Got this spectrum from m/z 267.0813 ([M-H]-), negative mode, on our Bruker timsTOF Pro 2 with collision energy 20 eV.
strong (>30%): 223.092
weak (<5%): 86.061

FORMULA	C12H16N2O3S
FRAGMENTS	223.092 C11H15N2OS-; 86.061 C4H8NO-
NEUTRAL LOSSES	CO2 (carbon dioxide) to 223.092
GROUPS	carboxylic acid, lactam, tertiary amine, piperazine, thiophene
SMILES	CC1(C)C(=O)NCCN1Cc1ccsc1C(=O)O
NAME	3-[(2,2-dimethyl-3-oxopiperazin-1-yl)methyl]thiophene-2-carboxylic acid
